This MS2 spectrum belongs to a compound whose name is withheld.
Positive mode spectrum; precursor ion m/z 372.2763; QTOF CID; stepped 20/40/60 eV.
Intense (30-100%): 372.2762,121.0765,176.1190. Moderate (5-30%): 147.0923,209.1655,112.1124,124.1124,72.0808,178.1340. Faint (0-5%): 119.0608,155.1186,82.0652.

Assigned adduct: [M+H]+. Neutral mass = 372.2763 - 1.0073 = 371.2690 Da.
Exam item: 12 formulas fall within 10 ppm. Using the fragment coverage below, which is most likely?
C21H33N5O +1.4 ppm, 100%
C18H34FN5O2 -1.7 ppm, 60%
C19H38N3O2P -3.1 ppm, 60%
C20H38ClN3O -3.5 ppm, 29%
C18H37N5OS -7.7 ppm, 60%
Note: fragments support C21H33N5O best. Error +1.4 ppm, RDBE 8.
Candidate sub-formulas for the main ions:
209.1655 C12H21N2O+, loss of C9H13N3
176.1190 C10H14N3+, loss of C11H20N2O
147.0923 C9H11N2+, loss of C12H23N3O
124.1124 C8H14N+, loss of C13H20N4O
121.0765 C7H9N2+, loss of C14H25N3O
112.1124 C7H14N+, loss of C14H20N4O
72.0808 C4H10N+, loss of C17H24N4O
Fragmentation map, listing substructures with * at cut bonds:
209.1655 *CC1CCCN(C(C)C(=O)NCC=C)C1
176.1190 *CN1CCN(c2ccccn2)CC1
147.0923 *CCN(CC*)c1ccccn1
124.1124 *CC1CCCN(C(*)C)C1
Assigned: N-(prop-2-en-1-yl)-2-(3-{[4-(pyridin-2-yl)piperazin-1-yl]methyl}piperidin-1-yl)propanamide / C21H33N5O / C=CCNC(=O)C(C)N1CCCC(CN2CCN(c3ccccn3)CC2)C1
